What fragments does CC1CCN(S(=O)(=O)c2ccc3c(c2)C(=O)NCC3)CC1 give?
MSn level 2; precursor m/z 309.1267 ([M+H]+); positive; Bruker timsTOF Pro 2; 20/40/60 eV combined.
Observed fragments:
M/Z & norm. int. & ion \\
84.0809 & 143 & C5H10N+ \\
91.0546 & 91 & C7H7+ \\
98.0967 & 832 & C6H12N+ \\
118.0656 & 168 & C8H8N+ \\
146.0604 & 282 & C9H8NO+ \\
309.1271 & 999 & C15H21N2O3S+ \\
